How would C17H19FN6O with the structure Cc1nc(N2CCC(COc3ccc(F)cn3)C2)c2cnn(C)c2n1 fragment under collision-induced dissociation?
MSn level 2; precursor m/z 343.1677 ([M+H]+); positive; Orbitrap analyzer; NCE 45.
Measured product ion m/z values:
strong (>30%): 176.0931 [C8H10N5+] 230.1402 [C12H16N5+]
medium (5-30%): 202.1087 [C10H12N5+] 343.1674 [C17H20FN6O+] 147.0665 [C7H7N4+]
weak (<5%): 67.0541 [C5H7+] 213.1135 [C12H13N4+] 180.0819 [C10H11FNO+]
